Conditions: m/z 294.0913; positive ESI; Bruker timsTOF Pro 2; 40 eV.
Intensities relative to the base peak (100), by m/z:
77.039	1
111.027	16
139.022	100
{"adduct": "[M+H]+", "formula": "C13H15N3O3S", "groups": "amide, morpholine, thiophene", "smiles": "Cc1scc(C(=O)N2CCOCC2c2ncon2)c1C", "name": "4-(4,5-dimethylthiophene-3-carbonyl)-3-(1,2,4-oxadiazol-3-yl)morpholine"}
